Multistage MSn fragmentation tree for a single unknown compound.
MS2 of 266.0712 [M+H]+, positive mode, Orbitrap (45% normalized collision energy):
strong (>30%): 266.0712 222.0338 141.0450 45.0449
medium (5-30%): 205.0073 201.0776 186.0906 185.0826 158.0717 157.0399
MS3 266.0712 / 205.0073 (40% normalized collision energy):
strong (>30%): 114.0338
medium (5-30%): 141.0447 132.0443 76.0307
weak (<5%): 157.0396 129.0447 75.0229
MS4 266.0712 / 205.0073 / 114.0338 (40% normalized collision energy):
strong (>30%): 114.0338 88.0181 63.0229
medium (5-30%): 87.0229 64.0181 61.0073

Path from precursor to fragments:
C10H12N5O2S+, minus CH7N3 gives C9H5N2O2S+
Determine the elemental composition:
C10H11N5O2S
Assigned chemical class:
Benzene and substituted derivatives / Benzenesulfonamides
Tentative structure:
Nc1cc(Nc2ccc(S(N)(=O)=O)cc2)ncn1
Give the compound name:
4-[(6-AMINO-4-PYRIMIDINYL)AMINO]BENZENESULFONAMIDE
